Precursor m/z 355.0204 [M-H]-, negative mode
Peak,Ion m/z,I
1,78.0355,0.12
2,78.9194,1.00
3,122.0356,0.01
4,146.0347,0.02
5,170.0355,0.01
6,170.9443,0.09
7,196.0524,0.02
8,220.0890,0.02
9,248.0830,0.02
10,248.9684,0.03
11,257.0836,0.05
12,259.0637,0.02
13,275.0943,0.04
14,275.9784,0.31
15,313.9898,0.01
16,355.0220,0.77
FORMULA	C16H13BrN4O
FRAGMENTS	275.9784 C11H7BrN3O-; 78.9194 Br-; 78.0355 C5H4N-
GROUPS	amide, benzene ring, pyridine, pyrazole, aryl bromide
SMILES	Cc1cc(NC(=O)c2cccnc2)n(-c2cccc(Br)c2)n1
INSTRUMENT	Bruker timsTOF Pro 2
COLLISION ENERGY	40 eV
CCS	174.3
